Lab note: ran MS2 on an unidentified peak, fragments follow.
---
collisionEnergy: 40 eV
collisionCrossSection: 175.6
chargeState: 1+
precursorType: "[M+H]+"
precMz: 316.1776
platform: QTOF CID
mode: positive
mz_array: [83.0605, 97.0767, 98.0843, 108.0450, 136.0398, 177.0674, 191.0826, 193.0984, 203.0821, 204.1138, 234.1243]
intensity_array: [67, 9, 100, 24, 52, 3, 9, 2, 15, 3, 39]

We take [M+H]+, so the intact neutral weighs 316.1776 - 1.0073 = 315.1703 Da.
Mass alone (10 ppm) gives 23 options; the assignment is C16H21N5O2, error +2.5 ppm, RDBE 9.
Top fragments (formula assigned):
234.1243 C12H16N3O2+, loss of C4H6N2
136.0398 C7H6NO2+, loss of C9H16N4
108.0450 C6H6NO+, loss of C10H16N4O
98.0843 C5H10N2+, loss of C11H12N3O2
83.0605 C4H7N2+, loss of C12H15N3O2
Taken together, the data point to 6-methyl-4-[4-methyl-3-(1-methyl-1H-imidazol-2-yl)piperazine-1-carbonyl]pyridin-2-ol (C16H21N5O2; C(=O)(c1cc(C)nc(O)c1)N1CCN(C)C(c2nccn2C)C1).
